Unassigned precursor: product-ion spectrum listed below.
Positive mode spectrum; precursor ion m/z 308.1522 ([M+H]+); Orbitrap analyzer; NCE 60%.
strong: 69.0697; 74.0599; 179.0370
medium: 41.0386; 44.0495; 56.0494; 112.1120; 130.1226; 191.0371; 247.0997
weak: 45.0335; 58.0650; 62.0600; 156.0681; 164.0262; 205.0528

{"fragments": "179.0370 C9H8ClN2+; 130.1226 C7H16NO+; 74.0599 C3H8NO+; 69.0697 C5H9+; 56.0494 C3H6N+", "formula": "C16H22ClN3O", "smiles": "CC(CCCNCCO)Nc1ccnc2cc(Cl)ccc12", "name": "Cletoquine"}
